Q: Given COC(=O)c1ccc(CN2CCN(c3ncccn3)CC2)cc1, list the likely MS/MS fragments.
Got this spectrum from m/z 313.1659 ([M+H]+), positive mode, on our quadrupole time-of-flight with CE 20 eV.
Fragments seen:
strong (>30%): 313.167 [C17H21N4O2+] 122.072 [C6H8N3+]
medium (5-30%): 149.060 [C9H9O2+] 163.098 [C8H11N4+] 192.102 [C11H14NO2+]
weak (<5%): 150.103 [C8H12N3+] 270.124 [C15H16N3O2+] 148.087 [C8H10N3+] 121.065 [C8H9O+] 96.056 [C4H6N3+]
CCS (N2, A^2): 181.5
